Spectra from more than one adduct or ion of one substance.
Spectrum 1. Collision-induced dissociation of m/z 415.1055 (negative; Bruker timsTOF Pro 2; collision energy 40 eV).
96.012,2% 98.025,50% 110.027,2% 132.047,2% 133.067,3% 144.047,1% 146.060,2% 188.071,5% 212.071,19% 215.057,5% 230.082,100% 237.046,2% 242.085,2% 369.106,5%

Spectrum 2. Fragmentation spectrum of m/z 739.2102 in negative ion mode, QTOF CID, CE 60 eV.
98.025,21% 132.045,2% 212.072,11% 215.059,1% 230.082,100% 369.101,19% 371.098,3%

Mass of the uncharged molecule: 370.1073 from 415.1055 as [M+HCOO]-; 370.1087 from 739.2102 as [2M-H]-.
Give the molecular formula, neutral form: C20H19ClN2O3
Major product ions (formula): from the [2M-H]- precursor, 369.101 C20H18ClN2O3-, 230.082 C13H12NO3-, 212.072 C13H10NO2-, 98.025 C4H4NO2-
Translate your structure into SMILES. O=C(C1CC(=O)N(c2ccccc2Cl)C1)N1CCc2c(O)cccc2C1
Name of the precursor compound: 1-(2-chlorophenyl)-4-(5-hydroxy-1,2,3,4-tetrahydroisoquinoline-2-carbonyl)pyrrolidin-2-one
